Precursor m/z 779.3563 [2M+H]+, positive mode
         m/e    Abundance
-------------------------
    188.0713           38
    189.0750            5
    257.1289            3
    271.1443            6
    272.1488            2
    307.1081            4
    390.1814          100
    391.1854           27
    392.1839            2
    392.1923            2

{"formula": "C23H23N3O3", "smiles": "O=C1CCCN1c1cccc(C(=O)N2CCCCC2c2nc3ccccc3o2)c1", "name": "1-{3-[2-(1,3-benzoxazol-2-yl)piperidine-1-carbonyl]phenyl}pyrrolidin-2-one", "instrument": "Bruker timsTOF Pro 2", "collision_energy": "40 eV", "ccs": "274.5"}
